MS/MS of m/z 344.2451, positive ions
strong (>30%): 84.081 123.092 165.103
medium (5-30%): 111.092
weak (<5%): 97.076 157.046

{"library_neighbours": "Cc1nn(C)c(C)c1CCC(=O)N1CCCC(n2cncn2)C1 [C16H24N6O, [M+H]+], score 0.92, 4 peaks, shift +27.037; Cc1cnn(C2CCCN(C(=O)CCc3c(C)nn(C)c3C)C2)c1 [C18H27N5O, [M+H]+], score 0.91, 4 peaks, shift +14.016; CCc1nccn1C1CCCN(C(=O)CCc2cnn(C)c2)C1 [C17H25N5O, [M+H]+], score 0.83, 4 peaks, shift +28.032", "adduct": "[M+H]+", "formula": "C19H29N5O", "diagnostic_ions": "84.081 = tetrahydropyridinium (piperidine type)", "smiles": "C(CC(=O)N1CCCC(n2ccnc2CC)C1)c1c(C)nn(C)c1C", "name": "1-[3-(2-ethyl-1H-imidazol-1-yl)piperidin-1-yl]-3-(1,3,5-trimethyl-1H-pyrazol-4-yl)propan-1-one", "instrument": "Bruker timsTOF Pro 2", "collision_energy": "40 eV", "ccs": "177.8"}
